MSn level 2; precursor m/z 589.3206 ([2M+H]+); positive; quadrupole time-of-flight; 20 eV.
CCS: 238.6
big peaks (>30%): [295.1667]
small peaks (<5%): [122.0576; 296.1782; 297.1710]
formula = C15H22N2O4
precursor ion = C30H45N4O8+
